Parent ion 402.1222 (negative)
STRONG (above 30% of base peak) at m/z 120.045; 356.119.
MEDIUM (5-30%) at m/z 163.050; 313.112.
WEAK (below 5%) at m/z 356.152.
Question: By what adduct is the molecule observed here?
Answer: [M+HCOO]-
Question: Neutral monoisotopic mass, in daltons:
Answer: 357.1244
Question: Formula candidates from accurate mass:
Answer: C18H20N3O3P (-0.6 ppm), C19H20ClN3O2 (-1.1 ppm), C12H19F4N5OS (-1.8 ppm), C12H22F2N3O5P (-7.0 ppm); 70 CHNOPSFCl formulas within 10 ppm
Question: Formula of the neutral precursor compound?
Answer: C19H20ClN3O2
Question: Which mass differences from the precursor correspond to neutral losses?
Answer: CH2O2 (formic acid from the adduct) to 356.119
Question: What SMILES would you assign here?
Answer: NC(=O)c1cccc(C(=O)NCC2CCN(c3ccc(Cl)cc3)C2)c1
Question: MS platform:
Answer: Bruker timsTOF Pro 2
Question: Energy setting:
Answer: 40 eV
Question: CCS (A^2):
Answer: 199.3
